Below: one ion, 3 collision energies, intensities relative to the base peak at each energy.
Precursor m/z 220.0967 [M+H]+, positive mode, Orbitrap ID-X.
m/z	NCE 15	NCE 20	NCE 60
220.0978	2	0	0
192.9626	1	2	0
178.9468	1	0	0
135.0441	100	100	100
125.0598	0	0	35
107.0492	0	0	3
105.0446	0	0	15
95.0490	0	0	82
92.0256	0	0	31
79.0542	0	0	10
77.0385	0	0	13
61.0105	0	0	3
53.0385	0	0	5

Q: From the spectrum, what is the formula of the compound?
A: C12H13NO3
Q: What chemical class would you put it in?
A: Benzoic acids and derivatives
Q: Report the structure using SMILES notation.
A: COc1ccc(C(=O)N2CCCC2=O)cc1
Q: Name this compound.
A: aniracetam
